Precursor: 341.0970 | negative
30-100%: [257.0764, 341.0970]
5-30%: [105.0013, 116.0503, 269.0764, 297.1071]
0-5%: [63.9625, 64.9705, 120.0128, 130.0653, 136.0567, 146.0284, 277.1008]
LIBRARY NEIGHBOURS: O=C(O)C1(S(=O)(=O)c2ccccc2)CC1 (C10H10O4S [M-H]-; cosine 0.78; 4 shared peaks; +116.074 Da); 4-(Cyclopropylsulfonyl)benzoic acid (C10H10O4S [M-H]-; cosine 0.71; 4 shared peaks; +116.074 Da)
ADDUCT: [M-H]-
NEUTRAL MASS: 342.1050
FORMULA: C15H19FN2O4S
SMILES: O=C(O)c1ccc(CN2CCN(S(=O)(=O)C3CC3)CC2)c(F)c1
INSTRUMENT: Bruker timsTOF Pro 2
COLLISION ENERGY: stepped 20/40/60 eV
CCS: 193.0
